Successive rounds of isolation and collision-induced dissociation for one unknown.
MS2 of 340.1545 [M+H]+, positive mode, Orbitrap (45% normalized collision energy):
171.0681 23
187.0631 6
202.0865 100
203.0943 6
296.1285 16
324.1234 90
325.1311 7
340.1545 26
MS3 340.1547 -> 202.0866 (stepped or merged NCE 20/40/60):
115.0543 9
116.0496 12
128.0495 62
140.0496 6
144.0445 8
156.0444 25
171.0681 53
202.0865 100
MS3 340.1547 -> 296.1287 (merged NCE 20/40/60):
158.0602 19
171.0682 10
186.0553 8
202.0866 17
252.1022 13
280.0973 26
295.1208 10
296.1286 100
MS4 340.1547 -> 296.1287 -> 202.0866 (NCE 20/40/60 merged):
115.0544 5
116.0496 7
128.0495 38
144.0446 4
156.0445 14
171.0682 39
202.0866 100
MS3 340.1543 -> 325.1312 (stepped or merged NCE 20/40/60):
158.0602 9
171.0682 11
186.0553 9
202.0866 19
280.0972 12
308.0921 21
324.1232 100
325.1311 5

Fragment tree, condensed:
C20H22NO4+ -(C8H10O2)-> C12H12NO2+
C20H22NO4+ -(C2H4O)-> C18H18NO3+ -(C6H6O)-> C12H12NO2+
C20H22NO4+ -(CH3)-> C19H19NO4+
{"formula": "C20H21NO4", "class": "Benzylisoquinolines", "smiles": "COc1ccc(Cc2nccc3cc(OC)c(OC)cc23)cc1OC", "name": "papaverine"}
